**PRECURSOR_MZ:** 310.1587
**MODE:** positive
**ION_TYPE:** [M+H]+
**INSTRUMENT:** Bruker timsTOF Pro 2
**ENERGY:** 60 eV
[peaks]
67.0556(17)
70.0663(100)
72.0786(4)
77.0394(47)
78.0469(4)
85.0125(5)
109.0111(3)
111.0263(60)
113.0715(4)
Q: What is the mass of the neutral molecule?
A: 309.1511
Q: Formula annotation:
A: C15H23N3O2S
Q: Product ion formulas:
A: 113.0715 C5H9N2O+; 111.0263 C6H7S+; 85.0125 C4H5S+; 70.0663 C4H8N+; 67.0556 C5H7+
Q: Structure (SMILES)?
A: C1(C(=O)N(CCC)CCc2cccs2)CCCN1C(N)=O
